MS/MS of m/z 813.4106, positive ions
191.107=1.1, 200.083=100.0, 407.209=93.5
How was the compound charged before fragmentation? [2M+H]+. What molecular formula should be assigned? C23H26N4O3. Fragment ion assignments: 407.209 C23H27N4O3+; 200.083 C11H10N3O+. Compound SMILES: c1cccnc1-n1ncc(C(=O)N2CC(Cc3cc(OC)cc(OC)c3)C2)c1CC. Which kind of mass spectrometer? Bruker timsTOF Pro 2. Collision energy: stepped 20/40/60 eV. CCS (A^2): 288.7.
